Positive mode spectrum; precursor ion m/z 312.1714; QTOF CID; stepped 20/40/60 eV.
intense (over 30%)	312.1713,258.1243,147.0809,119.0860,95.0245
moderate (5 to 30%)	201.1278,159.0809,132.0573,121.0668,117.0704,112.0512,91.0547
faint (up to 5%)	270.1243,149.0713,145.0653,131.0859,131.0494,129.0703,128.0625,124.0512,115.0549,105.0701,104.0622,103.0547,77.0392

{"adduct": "[M+H]+", "formula": "C18H21N3O2", "smiles": "C(=O)(NC1COc2c(C)cccc2C1)c1ccnn1C1CCC1"}
